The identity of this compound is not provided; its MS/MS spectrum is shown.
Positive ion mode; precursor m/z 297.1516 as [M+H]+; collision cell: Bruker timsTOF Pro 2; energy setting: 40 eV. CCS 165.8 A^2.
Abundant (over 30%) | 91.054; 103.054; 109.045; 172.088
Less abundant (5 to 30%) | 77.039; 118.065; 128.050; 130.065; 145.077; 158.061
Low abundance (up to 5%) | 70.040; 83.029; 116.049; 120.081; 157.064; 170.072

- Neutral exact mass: 296.1437
- formula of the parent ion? C17H18FN4+
- Can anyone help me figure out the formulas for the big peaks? 172.088 C10H10N3+, 130.065 C9H8N+, 128.050 C9H6N+, 118.065 C8H8N+, 109.045 C7H6F+, 103.054 C8H7+, 91.054 C7H7+, 77.039 C6H5+
- Which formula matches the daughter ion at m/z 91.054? C7H7+
- The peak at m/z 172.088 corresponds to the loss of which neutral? C7H8FN
- Which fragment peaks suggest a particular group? 109.045 = fluorobenzyl; 91.054 = benzyl/tropylium; 77.039 = phenyl
- What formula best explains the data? C17H17FN4
- Double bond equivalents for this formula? 11
- Which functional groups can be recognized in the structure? secondary amine, benzene ring, aryl fluoride
- Which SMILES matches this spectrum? n1(CC(NCc2ccccc2F)c2ccccc2)cncn1
